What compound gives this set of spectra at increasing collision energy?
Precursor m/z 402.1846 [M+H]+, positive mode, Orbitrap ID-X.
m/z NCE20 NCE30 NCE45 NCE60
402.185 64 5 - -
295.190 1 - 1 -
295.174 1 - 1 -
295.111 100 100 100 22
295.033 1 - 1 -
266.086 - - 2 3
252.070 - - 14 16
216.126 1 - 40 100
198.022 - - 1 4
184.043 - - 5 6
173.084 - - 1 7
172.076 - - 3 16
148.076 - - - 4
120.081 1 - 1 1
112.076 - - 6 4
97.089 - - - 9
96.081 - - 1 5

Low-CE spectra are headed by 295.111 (C14H19N2O3S+); high-CE spectra are headed by 216.126 (C13H16N2O+).
{"formula": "C21H27N3O3S", "name": "N-[4-[1-[2-(6-methylpyridin-2-yl)ethyl]piperidine-4-carbonyl]phenyl]methanesulfonamide", "smiles": "N1(CCc2cccc(C)n2)CCC(C(=O)c2ccc(NS(C)(=O)=O)cc2)CC1"}
